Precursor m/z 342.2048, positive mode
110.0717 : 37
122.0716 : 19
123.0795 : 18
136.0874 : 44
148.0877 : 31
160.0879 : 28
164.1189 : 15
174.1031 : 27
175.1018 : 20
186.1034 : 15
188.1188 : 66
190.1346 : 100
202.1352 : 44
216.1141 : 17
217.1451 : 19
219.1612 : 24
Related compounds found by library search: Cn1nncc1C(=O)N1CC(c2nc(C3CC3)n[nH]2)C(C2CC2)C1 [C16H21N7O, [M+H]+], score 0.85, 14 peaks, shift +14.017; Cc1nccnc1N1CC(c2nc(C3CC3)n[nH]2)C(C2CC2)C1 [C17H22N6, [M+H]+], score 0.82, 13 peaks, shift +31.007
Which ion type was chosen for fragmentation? [M+H]+
Formula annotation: C17H23N7O
List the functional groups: amide, pyrrolidine
Annotated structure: CCn1nncc1C(=O)N1CC(c2nc(C3CC3)n[nH]2)C(C2CC2)C1
Which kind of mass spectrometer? Bruker timsTOF Pro 2
CE: 40 eV
Collision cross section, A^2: 184.2
